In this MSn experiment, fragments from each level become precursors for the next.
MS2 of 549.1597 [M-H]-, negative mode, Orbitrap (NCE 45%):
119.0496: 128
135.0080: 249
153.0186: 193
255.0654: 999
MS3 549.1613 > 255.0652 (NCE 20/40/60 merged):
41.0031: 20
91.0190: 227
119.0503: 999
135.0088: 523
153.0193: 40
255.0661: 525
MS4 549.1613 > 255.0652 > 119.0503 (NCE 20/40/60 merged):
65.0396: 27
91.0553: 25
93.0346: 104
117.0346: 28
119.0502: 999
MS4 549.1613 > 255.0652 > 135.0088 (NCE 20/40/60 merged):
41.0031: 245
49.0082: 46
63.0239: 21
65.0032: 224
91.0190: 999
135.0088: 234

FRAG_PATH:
C26H29O13- -(C11H18O9)-> C15H11O4- -(C7H4O3)-> C8H7O-
C26H29O13- -(C11H18O9)-> C15H11O4- -(C8H8O)-> C7H3O3-
{"formula": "C26H30O13", "class": "Flavonoids", "smiles": "O=C(C=Cc1ccc(OC2OC(CO)C(O)C(O)C2OC2OCC(O)(CO)C2O)cc1)c1ccc(O)cc1O", "name": "Isoliquiritin apioside"}
